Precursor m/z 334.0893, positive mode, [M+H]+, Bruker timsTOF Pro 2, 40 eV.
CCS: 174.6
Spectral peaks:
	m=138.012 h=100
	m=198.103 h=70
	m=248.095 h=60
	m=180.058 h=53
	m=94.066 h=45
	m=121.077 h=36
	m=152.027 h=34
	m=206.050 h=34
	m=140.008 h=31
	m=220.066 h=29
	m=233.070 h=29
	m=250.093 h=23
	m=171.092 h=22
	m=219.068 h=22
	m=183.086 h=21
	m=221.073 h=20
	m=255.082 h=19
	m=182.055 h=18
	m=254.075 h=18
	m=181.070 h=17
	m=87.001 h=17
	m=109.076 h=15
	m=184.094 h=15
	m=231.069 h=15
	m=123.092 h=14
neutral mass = 333.0815
precursor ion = C15H17ClN5S+
formula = C15H16ClN5S
groups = aniline nitrogen; benzene ring; pyrazole; aryl chloride
smiles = CC(C)c1c(NCc2nncs2)cnn1-c1ccccc1Cl
